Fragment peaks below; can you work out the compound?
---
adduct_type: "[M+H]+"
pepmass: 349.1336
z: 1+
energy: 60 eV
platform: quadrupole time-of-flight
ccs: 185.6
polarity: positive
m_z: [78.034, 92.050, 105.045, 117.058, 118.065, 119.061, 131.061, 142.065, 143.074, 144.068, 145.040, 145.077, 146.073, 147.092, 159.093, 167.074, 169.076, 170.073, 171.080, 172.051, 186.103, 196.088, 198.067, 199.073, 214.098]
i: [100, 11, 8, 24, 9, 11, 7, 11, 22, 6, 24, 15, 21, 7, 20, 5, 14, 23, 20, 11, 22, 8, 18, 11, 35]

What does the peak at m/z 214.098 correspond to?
C12H12N3O+
Chemical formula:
C16H20N4O3S
Which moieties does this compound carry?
amide; pyridine; pyrazole
Can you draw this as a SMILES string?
CC(C)c1c(C(=O)NC2CCS(=O)(=O)C2)cnn1-c1ccccn1
